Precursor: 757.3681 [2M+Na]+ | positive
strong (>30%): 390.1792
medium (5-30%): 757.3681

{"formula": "C21H25N3O3", "instrument": "Bruker timsTOF Pro 2", "collision_energy": "20 eV", "ccs": "262.6"}
